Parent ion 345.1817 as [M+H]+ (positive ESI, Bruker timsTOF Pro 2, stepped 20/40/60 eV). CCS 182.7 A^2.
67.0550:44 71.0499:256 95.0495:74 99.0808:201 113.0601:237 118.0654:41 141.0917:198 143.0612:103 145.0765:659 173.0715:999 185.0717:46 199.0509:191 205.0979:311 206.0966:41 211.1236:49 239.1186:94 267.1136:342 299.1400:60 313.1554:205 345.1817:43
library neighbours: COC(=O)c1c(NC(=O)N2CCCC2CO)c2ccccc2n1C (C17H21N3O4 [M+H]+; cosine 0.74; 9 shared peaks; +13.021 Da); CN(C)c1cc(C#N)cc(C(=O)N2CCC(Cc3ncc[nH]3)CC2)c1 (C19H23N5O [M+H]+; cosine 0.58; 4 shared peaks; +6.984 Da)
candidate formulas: C19H24N2O4 (+2.4 ppm), C15H28F3O3P (+4.7 ppm), C17H21FN6O (-4.8 ppm), C14H24F4N2O3 (+6.2 ppm); 52 CHNOPSFCl formulas within 10 ppm
formula: C19H24N2O4
fragments: 267.1136 C16H15N2O2+, 205.0979 C11H13N2O2+, 173.0715 C10H9N2O+, 145.0765 C9H9N2+, 71.0499 C4H7O+
smiles: C1C(CC(=O)Nc2c(C(=O)OC)n(C)c3ccccc23)CC1OCC
